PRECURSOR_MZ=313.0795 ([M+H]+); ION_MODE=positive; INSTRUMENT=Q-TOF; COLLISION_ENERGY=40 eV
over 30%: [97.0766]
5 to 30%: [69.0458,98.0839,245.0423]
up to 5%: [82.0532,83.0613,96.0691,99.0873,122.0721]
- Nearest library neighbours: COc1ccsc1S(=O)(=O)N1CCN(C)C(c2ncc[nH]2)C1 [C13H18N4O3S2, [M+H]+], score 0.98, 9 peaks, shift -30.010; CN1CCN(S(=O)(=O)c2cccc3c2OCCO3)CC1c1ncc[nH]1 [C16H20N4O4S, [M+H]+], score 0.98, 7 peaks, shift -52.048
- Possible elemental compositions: C13H22Cl2O2S (+1.5 ppm), C12H16N4O2S2 (+2.4 ppm), C9H14F2N4O4S (+5.9 ppm), C12H19ClFO4P (+9.2 ppm); 73 CHNOPSFCl formulas within 10 ppm
- Proposed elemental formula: C12H16N4O2S2
- Enter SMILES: c1ccsc1S(=O)(=O)N1CCN(C)C(c2ncc[nH]2)C1
